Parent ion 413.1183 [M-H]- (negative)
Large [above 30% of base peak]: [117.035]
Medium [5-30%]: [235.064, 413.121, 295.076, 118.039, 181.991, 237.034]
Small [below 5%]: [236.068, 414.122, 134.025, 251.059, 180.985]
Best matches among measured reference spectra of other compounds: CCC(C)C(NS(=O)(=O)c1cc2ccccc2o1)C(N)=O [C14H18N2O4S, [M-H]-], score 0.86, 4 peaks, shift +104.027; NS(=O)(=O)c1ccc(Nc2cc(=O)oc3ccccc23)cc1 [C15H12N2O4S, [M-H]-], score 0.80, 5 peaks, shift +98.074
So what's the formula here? C21H22N2O5S
For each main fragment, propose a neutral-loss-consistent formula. 295.076 C13H15N2O4S-, 237.034 C10H9N2O3S-, 181.991 C7H4NO3S-, 117.035 C8H5O-
The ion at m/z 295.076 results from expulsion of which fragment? C8H6O
Output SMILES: CC1CN(S(=O)(=O)c2ccc(NC(=O)c3cc4ccccc4o3)cc2)CC(C)O1
Identified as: N-{4-[(2,6-dimethylmorpholin-4-yl)sulfonyl]phenyl}-1-benzofuran-2-carboxamide
Which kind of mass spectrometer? Bruker timsTOF Pro 2
Energy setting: 40 eV
CCS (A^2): 208.9
